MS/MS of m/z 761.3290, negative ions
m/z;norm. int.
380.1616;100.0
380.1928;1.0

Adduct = [2M-H]-
Formula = C21H23N3O4
Instrument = Bruker timsTOF Pro 2
Collision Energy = 20 eV
Ccs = 218.4
